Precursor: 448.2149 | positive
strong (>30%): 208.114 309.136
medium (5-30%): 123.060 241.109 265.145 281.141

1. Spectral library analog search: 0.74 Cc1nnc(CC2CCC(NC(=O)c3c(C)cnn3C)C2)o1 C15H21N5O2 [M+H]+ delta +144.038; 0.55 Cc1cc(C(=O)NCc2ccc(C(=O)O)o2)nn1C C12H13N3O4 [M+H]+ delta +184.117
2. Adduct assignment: [M+H]+
3. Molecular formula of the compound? C25H26FN5O2
4. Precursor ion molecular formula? C25H27FN5O2+
5. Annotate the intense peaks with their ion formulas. 309.136 C17H17N4O2+; 241.109 C13H13N4O+; 208.114 C12H15FNO+; 123.060 C8H8F+
6. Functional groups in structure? amide; benzene ring; pyrazole; aryl fluoride
7. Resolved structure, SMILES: Cc1ccc(-n2cc3c(C)nn(CCCC(=O)NCCc4ccc(F)cc4)c(=O)c3n2)cc1
8. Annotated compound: K-Ras-PDEdelta-IN-1
9. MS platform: Orbitrap ID-X
10. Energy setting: NCE 30%
